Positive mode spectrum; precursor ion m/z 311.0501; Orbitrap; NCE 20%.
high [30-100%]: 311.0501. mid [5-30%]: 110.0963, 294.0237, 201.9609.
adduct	[M+H]+
neutral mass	310.0429
formula	C12H15BrN4O
smiles	O=C(NC12CCCC1NCC2)c1ncc(Br)cn1
